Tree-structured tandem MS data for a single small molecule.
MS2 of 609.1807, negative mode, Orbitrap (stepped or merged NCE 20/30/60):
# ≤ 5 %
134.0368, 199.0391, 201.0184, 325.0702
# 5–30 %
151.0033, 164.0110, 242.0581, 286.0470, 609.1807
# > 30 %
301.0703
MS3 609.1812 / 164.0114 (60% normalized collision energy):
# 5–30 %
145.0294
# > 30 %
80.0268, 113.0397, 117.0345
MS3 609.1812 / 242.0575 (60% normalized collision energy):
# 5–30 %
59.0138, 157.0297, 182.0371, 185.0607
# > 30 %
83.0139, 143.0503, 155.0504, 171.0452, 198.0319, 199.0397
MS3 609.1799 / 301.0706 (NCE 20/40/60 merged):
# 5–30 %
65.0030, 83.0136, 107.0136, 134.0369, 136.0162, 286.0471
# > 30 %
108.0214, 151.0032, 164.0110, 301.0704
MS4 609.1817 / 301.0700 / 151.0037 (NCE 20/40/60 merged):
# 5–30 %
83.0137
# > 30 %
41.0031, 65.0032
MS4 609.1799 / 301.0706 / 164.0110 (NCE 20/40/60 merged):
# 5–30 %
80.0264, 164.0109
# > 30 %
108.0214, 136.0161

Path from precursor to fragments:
C28H33O15-, minus C20H29O11 gives C8H4O4-
C28H33O15-, minus C14H23O11 gives C14H10O4-
C28H33O15-, minus C12H20O9 gives C16H13O6-, minus C9H10O2 gives C7H3O4-
C28H33O15-, minus C12H20O9 gives C16H13O6-, minus C8H9O2 gives C8H4O4-
Question: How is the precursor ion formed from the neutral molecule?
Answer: [M-H]-
Question: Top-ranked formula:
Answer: C28H34O15
Question: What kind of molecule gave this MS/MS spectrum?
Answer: Phenylpropanoids and polyketides > Flavonoids > Flavonoid glycosides
Question: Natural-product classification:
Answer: Shikimates and Phenylpropanoids > Flavonoids
Question: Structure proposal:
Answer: COc1ccc(C2CC(=O)c3c(O)cc(OC4OC(COC5OC(C)C(O)C(O)C5O)C(O)C(O)C4O)cc3O2)cc1O
Question: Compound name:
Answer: hesperidin
